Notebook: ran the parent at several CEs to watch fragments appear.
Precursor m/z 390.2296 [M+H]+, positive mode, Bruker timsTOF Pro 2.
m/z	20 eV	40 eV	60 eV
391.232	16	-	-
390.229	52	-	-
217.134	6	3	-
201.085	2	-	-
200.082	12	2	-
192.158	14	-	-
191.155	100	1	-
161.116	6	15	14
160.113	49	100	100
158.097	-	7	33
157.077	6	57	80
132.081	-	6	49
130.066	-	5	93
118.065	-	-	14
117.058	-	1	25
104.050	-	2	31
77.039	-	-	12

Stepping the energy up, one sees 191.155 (C12H19N2+) lose its lead to 160.113 (C11H14N+).
FRAGMENTS: 200.082 C11H10N3O+; 191.155 C12H19N2+; 160.113 C11H14N+; 158.097 C11H12N+; 157.077 C10H9N2+; 132.081 C9H10N+; 130.066 C9H8N+; 118.065 C8H8N+
FORMULA: C23H27N5O
SMILES: CN(C(=O)NCc1ccccc1-n1cccn1)C1CCCN(c2ccccc2)C1
